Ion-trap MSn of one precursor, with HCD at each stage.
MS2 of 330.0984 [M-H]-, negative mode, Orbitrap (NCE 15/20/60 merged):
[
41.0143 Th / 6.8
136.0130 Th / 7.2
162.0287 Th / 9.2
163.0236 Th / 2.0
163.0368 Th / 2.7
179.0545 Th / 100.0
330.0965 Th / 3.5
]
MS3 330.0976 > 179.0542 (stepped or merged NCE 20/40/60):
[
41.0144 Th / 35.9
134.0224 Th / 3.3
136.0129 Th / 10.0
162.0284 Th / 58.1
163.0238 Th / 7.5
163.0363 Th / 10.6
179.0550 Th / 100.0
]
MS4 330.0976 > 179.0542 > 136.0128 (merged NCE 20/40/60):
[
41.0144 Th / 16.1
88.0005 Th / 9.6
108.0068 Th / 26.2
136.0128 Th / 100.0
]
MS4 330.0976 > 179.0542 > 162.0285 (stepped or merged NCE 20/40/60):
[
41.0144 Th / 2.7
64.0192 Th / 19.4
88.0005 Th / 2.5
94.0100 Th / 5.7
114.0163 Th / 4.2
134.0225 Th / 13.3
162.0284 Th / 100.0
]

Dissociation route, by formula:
C13H12F4N5O- -(C8H6FNO)-> C5H6F3N4- -(C2H5N)-> C3HF3N3-
C13H12F4N5O- -(C8H6FNO)-> C5H6F3N4- -(H3N)-> C5H3F3N3-
{"formula": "C13H13F4N5O", "smiles": "Cc1cccc(NC(=O)NC(C)c2nc(C(F)(F)F)n[nH]2)c1F"}
